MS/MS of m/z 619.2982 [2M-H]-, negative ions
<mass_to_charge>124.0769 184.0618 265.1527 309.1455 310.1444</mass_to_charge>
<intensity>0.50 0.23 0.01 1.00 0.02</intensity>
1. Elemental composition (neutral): C15H22N2O5
2. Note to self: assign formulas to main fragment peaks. 309.1455 C15H21N2O5-, 184.0618 C8H10NO4-, 124.0769 C7H10NO-
3. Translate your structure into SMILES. CC(C)(C)c1cc(C(=O)NC(C(=O)O)C2CCCOC2)no1
4. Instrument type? Bruker timsTOF Pro 2
5. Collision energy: 20/40/60 eV combined
6. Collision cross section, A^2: 252.3
